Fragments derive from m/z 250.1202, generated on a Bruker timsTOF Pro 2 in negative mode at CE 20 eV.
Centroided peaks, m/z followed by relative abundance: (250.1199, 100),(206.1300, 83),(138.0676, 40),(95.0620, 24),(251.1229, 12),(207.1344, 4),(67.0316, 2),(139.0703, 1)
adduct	[M-H]-
neutral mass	251.1270
precursor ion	C12H16N3O3-
fragments	206.1300 C11H16N3O-, 138.0676 C6H8N3O-, 95.0620 C5H7N2-
neutral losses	CO2 (carbon dioxide) to 206.1300
formula	C12H17N3O3
rdbe	6
groups	carboxylic acid; amide; pyrrolidine; pyrazole
smiles	c1(C(=O)N2CCC(C)(C(=O)O)C2)cnn(CC)c1
name	1-(1-ethyl-1H-pyrazole-4-carbonyl)-3-methylpyrrolidine-3-carboxylic acid
